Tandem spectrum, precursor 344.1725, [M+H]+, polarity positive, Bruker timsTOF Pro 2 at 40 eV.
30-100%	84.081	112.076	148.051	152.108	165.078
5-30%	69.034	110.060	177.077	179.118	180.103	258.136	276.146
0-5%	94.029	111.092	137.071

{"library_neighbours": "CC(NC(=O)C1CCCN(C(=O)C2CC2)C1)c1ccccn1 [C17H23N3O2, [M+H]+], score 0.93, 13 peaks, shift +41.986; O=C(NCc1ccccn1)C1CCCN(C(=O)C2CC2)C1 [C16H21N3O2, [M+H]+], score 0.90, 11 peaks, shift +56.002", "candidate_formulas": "C17H21N5O3 (+2.3 ppm), C12H22ClN9O (+4.8 ppm), C10H26FN7OS2 (+8.1 ppm), C11H26ClN5O5 (+8.7 ppm); 41 CHNOPSFCl formulas within 10 ppm", "formula": "C17H21N5O3", "fragments": "276.146 C13H18N5O2+; 179.118 C10H15N2O+; 177.077 C8H9N4O+; 165.078 C7H9N4O+; 152.108 C9H14NO+; 148.051 C7H6N3O+; 112.076 C6H10NO+; 84.081 C5H10N+", "smiles": "O=C(NCc1nc(-c2ccco2)n[nH]1)C1CCCN(C(=O)C2CC2)C1"}
